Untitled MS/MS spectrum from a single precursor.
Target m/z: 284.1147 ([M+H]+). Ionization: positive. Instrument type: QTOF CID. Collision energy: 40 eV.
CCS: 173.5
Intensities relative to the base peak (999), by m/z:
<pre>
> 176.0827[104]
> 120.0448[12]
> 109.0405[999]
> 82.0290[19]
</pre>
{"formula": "C14H13N5O2", "smiles": "c1(C(=O)Oc2cccc(-c3ncn(C)n3)c2)cnn(C)c1"}
